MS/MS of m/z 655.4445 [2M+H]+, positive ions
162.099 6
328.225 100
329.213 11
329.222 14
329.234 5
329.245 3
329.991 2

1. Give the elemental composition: C17H25N7
2. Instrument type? Bruker timsTOF Pro 2
3. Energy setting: 20 eV
4. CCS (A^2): 248.6
